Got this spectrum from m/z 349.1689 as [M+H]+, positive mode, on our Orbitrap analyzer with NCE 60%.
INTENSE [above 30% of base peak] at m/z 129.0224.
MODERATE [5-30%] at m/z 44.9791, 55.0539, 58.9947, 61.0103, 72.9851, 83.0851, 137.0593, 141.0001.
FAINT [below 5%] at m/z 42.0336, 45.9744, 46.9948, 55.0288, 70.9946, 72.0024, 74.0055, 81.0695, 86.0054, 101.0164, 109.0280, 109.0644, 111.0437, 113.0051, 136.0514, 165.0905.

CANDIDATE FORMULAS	C16H26ClFN2O3 (+0.1 ppm), C15H26FN2O4P (+0.6 ppm), C17H24N4O2S (-1.1 ppm), C10H27ClFN6O2P (+3.0 ppm); 26 CHNOPSFCl formulas within 5 ppm
FORMULA	C17H24N4O2S
GROUPS	thioether, benzene ring
SMILES	CCOc1ccc(OCCSc2nnnn2C2CCCCC2)cc1
